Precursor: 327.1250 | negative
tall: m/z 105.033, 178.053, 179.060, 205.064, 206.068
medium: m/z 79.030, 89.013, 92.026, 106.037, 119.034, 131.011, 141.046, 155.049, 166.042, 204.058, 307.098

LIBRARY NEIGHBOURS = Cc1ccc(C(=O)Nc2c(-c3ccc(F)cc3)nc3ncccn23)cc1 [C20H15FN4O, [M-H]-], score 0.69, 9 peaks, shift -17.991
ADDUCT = [M-H]-
FORMULA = C20H16N4O
PRECURSOR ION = C20H15N4O-
RDBE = 15
SMILES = Cc1ccc(C(=O)Nc2c(-c3ccccc3)nc3ncccn23)cc1
INSTRUMENT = Bruker timsTOF Pro 2
COLLISION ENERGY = 60 eV
CCS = 182.6
